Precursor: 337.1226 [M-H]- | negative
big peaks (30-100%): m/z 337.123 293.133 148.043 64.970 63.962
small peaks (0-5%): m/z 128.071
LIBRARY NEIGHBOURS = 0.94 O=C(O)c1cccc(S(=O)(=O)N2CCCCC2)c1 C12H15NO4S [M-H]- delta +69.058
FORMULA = C16H22N2O4S
FRAGMENTS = 293.133 C15H21N2O2S-, 148.043 C5H10NO2S-, 64.970 HO2S-, 63.962 O2S-
NEUTRAL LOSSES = CO2 (carbon dioxide) to 293.133
GROUPS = carboxylic acid, sulfonamide, benzene ring, piperidine
SMILES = O=C(O)C1CCCN(S(=O)(=O)N(Cc2ccccc2)C2CC2)C1
INSTRUMENT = Orbitrap ID-X
COLLISION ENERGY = merged NCE 20/30/60
